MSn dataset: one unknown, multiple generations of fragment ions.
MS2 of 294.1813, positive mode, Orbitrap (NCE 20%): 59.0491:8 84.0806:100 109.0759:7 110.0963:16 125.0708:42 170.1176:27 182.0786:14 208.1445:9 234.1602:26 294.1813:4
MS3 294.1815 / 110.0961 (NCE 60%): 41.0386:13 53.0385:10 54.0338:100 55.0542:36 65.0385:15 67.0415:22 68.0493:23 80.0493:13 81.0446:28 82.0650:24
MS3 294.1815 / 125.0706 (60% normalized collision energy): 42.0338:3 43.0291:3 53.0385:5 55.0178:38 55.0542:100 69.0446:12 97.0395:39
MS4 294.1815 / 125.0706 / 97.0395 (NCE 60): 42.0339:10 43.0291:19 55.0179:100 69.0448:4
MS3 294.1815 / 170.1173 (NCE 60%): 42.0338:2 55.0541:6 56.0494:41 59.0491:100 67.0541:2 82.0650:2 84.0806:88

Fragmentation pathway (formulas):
C15H24N3O3+, minus C8H12N2O3 gives C7H12N+
C15H24N3O3+, minus C9H15NO2 gives C6H9N2O+, minus C2H4 gives C4H5N2O+
C15H24N3O3+, minus C6H8N2O gives C9H16NO2+
{"adduct": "[M+H]+", "formula": "C15H23N3O3", "smiles": "COC(C)C(=O)N1CCCCC1c1nnc(C2CCC2)o1"}
